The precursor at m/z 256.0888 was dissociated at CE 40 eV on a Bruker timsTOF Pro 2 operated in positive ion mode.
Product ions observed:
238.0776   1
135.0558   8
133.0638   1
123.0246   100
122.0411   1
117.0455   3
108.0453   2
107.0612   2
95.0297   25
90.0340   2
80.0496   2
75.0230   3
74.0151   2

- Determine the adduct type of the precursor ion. [M+H]+
- MONOISOTOPIC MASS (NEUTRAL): 255.0808
- Identify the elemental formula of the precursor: C14H11FN3O+
- Major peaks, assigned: 123.0246 C7H4FO+, 95.0297 C6H4F+, 75.0230 C6H3+
- m/z 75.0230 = C6H3+
- How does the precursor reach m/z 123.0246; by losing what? C7H7N3
- Which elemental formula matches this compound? C14H10FN3O
- rdbe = 11
- Substructure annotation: amide; benzene ring; pyrazole; aryl fluoride
- SMILES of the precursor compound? O=C(Nc1ccc2cn[nH]c2c1)c1ccccc1F
